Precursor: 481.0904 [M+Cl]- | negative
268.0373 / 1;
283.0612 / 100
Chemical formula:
C22H22O10
Best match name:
Oroxylin 7-O-glucoside
Compound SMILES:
C(O)C1OC(Oc2cc3oc(-c4ccccc4)cc(=O)c3c(O)c2OC)C(O)C(O)C1O
MS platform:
Orbitrap ID-X
Energy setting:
20% (normalized)
